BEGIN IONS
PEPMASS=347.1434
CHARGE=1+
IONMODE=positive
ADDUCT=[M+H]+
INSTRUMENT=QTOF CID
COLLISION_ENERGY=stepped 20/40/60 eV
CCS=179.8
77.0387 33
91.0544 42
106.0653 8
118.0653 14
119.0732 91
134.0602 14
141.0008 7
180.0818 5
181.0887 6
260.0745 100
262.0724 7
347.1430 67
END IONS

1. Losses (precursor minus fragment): C4H9NO (morpholine) to 260.0745
2. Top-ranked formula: C18H22N2O3S
3. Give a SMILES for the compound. Cc1ccc(CN2CCOCC2)cc1NS(=O)(=O)c1ccccc1
